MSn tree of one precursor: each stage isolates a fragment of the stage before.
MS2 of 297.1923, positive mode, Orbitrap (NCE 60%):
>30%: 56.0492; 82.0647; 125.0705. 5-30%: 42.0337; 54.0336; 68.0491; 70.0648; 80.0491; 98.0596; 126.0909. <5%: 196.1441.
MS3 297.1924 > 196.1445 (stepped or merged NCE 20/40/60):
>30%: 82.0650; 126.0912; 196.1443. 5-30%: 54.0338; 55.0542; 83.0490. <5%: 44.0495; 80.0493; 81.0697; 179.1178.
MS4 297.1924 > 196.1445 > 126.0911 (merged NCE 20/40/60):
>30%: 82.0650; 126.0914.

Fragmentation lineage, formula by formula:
C14H25N4O3+ -(C4H7NO2)-> C10H18N3O+ -(C3H6N2)-> C7H12NO+
{"adduct": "[M+H]+", "formula": "C14H24N4O3", "smiles": "CON1CCC(CC(=O)NC(C)c2nn(C)cc2O)CC1"}
